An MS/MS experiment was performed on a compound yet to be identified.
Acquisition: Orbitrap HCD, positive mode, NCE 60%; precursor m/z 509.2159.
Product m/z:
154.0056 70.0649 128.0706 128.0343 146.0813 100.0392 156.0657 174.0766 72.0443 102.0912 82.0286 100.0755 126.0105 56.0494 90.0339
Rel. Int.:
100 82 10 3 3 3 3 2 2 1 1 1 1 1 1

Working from [M+H]+: M = 509.2159 - 1.0073 = 508.2086 Da.
Mass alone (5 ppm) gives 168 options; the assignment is C24H33ClN4O6, error -0.5 ppm, RDBE 10.
Sub-formulas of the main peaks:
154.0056 C7H5ClNO+, loss of C17H29N3O5
146.0813 C6H12NO3+, loss of C18H22ClN3O3
128.0706 C6H10NO2+, loss of C18H24ClN3O4
128.0343 C5H6NO3+, loss of C19H28ClN3O3
70.0649 C4H8N+, loss of C20H26ClN3O6; pyrrolinium (proline/pyrrolidine immonium)
Putative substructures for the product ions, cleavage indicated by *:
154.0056 *C(=O)c1ccc(N)c(Cl)c1
146.0813 *NC1CC(=O)OC1OCC
70.0649 *C1CCCN1*
Answer: Belnacasan; C24H33ClN4O6; CCOC1OC(=O)CC1NC(=O)C1CCCN1C(=O)C(NC(=O)c1ccc(N)c(Cl)c1)C(C)(C)C
